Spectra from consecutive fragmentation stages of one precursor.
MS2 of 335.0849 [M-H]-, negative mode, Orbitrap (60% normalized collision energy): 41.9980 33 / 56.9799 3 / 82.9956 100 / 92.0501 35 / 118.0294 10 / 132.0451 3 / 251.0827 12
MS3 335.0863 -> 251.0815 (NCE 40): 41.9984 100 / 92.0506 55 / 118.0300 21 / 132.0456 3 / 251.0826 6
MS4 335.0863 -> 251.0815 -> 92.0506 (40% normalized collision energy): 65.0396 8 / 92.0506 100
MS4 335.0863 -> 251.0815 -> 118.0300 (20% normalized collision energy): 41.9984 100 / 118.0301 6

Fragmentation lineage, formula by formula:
C19H15N2O2S- -(C4H4S)-> C15H11N2O2- -(C9H5NO2)-> C6H6N-
C19H15N2O2S- -(C4H4S)-> C15H11N2O2- -(C8H7NO)-> C7H4NO-
formula: C19H16N2O2S
smiles: Cc1cccc(NC(=O)c2cccc(NC(=O)c3cccs3)c2)c1
name: N-[3-(3-toluidinocarbonyl)phenyl]-2-thiophenecarboxamide
